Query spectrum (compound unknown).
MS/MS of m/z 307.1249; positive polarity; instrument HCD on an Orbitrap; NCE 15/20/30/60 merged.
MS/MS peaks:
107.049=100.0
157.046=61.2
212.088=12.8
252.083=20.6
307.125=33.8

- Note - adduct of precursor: [M+H]+
- Which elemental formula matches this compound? C16H16F2N2O2
- SMILES: FC(F)Oc1ccc(CN2CC(Oc3ccncc3)C2)cc1
